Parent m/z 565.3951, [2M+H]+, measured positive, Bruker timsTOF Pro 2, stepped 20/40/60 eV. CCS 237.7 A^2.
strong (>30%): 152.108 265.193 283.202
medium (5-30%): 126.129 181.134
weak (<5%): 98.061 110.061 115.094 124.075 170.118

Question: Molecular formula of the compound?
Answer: C15H26N2O3
Question: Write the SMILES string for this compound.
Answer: CC(C)C(CNC(=O)N1CCC(C2CC2)CC1)C(=O)O
